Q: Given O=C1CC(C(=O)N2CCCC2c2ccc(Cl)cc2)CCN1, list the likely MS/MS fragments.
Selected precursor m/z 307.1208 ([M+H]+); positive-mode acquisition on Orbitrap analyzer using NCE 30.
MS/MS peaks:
98.0600 155 C5H8NO+
126.0549 759 C6H8NO2+
129.0699 51 C10H9+
130.0778 53 C10H10+
165.0466 999 C10H10Cl+
182.0732 190 C10H13ClN+
290.0945 133 C16H17ClNO2+
307.1208 87 C16H20ClN2O2+
